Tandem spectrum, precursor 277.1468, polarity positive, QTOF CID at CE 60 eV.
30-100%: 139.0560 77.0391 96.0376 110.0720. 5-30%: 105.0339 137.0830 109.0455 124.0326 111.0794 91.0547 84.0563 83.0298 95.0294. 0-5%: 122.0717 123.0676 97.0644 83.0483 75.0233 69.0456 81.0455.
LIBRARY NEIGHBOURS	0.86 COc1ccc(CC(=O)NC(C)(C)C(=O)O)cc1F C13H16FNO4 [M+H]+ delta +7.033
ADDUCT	[M+H]+
NEUTRAL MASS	276.1386
CANDIDATE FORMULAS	C6H19ClF2N8 (+2.2 ppm), C14H17FN4O (+3.2 ppm), C7H14F2N10 (+8.8 ppm); 17 CHNOPSFCl formulas within 10 ppm
FORMULA	C14H17FN4O
RDBE	8
SMILES	COc1ccc(CN2CCn3c(C)nnc3C2)cc1F
